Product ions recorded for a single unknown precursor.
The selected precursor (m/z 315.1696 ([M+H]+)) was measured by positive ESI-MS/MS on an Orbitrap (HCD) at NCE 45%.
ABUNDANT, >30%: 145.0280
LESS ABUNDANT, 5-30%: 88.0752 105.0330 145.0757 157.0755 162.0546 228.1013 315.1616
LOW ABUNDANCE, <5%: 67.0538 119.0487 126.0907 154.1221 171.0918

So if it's [M+H]+, the molecule itself is 315.1696 - 1.0073 = 314.1623 Da.
Even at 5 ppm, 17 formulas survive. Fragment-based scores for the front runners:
C12H23N6O2P +1.0 ppm, 32%
C8H20F2N8O3 -1.0 ppm, 37%
C18H22N2O3 -2.3 ppm, 98%
C9H24FN6O3P -2.6 ppm, 32%
C18H22N2O3 (-2.3 ppm, RDBE 9) gives the best fit to the product ions.
Explained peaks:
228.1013 C14H14NO2+, loss of morpholine (C4H9NO)
162.0546 C9H8NO2+, loss of C9H15NO
157.0755 C10H9N2+, loss of C8H14O3
145.0757 C9H9N2+, loss of C9H14O3
88.0752 C4H10NO+, loss of C14H13NO2
Observed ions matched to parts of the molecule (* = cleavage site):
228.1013 *C(CNC(=O)c1ccco1)c1ccc(C)cc1
88.0752 *N1CCOCC1
All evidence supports C18H22N2O3 with the connectivity Cc1ccc(C(CNC(=O)c2ccco2)N2CCOCC2)cc1.
